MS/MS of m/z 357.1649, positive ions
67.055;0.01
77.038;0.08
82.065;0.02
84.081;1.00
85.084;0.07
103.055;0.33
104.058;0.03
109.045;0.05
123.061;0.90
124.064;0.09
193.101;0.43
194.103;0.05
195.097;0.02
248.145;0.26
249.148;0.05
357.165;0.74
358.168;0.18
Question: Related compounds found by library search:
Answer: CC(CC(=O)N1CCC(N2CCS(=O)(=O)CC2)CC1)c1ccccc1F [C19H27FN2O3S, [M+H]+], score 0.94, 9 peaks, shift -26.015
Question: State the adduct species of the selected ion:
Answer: [M+H]+
Question: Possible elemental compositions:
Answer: C19H29ClO2S (-0.2 ppm), C17H25FN2O3S (+1.8 ppm), C14H24ClF3N4O (-4.1 ppm), C13H25FN2O8 (-5.3 ppm), C17H22F2N2O4 (+8.0 ppm); 70 CHNOPSFCl formulas within 10 ppm
Question: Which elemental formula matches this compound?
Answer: C17H25FN2O3S
Question: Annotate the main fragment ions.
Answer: 248.145 C15H19FNO+, 123.061 C8H8F+, 109.045 C7H6F+, 103.055 C8H7+, 84.081 C5H10N+, 77.038 C6H5+
Question: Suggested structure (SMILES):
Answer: CC(CC(=O)N1CCC(N(C)S(C)(=O)=O)CC1)c1ccc(F)cc1
Question: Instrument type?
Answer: Bruker timsTOF Pro 2
Question: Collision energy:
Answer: stepped 20/40/60 eV
Question: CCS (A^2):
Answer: 180.9
